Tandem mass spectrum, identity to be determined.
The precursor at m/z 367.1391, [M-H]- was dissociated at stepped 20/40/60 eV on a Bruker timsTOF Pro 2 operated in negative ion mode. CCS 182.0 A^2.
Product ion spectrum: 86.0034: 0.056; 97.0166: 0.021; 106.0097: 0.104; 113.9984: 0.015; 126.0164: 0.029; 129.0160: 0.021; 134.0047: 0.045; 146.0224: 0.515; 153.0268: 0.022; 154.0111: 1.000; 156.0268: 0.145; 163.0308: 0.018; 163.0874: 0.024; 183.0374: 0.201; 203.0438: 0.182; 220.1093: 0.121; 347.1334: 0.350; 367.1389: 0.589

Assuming [M-H]-, what neutral mass results? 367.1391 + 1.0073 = 368.1464 Da.
Mass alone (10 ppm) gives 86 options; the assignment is C17H19F3N4O2, error +1.0 ppm, RDBE 9.
Assign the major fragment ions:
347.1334 C17H17F2N4O2-, loss of hydrogen fluoride (FH)
203.0438 C8H6F3N2O-, loss of C9H12N2O
183.0374 C8H5F2N2O-, loss of C9H13FN2O
154.0111 C7H2F2NO-, loss of C10H16FN3O
146.0224 C6H3F3N-, loss of C11H15N3O2
Product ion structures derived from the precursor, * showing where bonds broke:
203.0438 *NCC(=O)Nc1ccc(F)c(F)c1F
146.0224 *Nc1ccc(F)c(F)c1F
Identified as Cc1nn(C)c(C)c1CCC(=O)NCC(=O)Nc1ccc(F)c(F)c1F (molecular formula C17H19F3N4O2).
